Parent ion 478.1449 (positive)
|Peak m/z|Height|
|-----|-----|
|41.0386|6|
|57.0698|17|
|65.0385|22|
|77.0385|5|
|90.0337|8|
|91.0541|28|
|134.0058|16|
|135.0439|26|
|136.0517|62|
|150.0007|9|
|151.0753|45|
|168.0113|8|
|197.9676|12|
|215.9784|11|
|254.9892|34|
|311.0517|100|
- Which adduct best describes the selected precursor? [M+H]+
- Formulas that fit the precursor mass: C23H28NO6PS (+0.3 ppm), C16H27Cl2F6N3O2 (-1.7 ppm), C22H27N3O5S2 (-3.3 ppm), C21H27Cl2F2N3O3 (-4.5 ppm); 164 CHNOPSFCl formulas within 5 ppm
- Composition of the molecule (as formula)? C22H27N3O5S2
- For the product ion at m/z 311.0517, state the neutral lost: C9H13NO2
- Annotated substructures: amide, methoxy, aniline nitrogen, sulfonamide, thioether, benzene ring
- Identify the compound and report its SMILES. O=C(CSC1=NS(=O)(=O)c2ccccc2N1CCCC)NCc1cccc(OC)c1OC
- MS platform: Orbitrap ID-X, MSn scans merged into one pseudo-MS2
- CE: NCE 15/20/40/60 merged
